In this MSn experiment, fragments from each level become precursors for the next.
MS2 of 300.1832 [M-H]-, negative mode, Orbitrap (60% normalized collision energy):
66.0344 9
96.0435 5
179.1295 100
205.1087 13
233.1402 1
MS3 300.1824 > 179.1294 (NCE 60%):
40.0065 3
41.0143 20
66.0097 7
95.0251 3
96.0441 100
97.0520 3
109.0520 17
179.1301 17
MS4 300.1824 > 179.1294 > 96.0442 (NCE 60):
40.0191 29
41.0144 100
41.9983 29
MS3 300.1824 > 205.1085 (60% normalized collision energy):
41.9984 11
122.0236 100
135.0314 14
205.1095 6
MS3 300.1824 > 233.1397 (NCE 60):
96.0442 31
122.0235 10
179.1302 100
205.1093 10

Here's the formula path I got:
C16H22N5O- -(C7H7NO)-> C9H15N4- -(C6H11)-> C3H4N4-
C16H22N5O- -(C6H9N)-> C10H13N4O-
C16H22N5O- -(C4H5N)-> C12H17N4O-
Deduce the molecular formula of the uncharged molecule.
C16H23N5O
Annotated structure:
CC(C(=O)Nc1n[nH]c(CCC2CCCC2)n1)n1cccc1
